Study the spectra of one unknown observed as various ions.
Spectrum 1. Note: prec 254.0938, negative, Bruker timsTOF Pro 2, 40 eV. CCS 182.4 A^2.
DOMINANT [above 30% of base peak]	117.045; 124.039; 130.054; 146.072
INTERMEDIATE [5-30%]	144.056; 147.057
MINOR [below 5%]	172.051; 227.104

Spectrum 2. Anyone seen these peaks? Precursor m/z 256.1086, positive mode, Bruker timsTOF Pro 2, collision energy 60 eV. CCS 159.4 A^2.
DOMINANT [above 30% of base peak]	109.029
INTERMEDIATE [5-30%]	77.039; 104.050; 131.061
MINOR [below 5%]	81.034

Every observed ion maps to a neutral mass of 255.1011 from 254.0938 as [M-H]-, 255.1013 from 256.1086 as [M+H]+.
Question: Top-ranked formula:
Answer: C14H13N3O2
Question: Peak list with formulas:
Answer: from the [M+H]+ precursor, 131.061 C8H7N2+, 109.029 C6H5O2+, 77.039 C6H5+
Question: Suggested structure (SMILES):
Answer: Cc1occc1C(=O)NCc1nc2ccccc2[nH]1
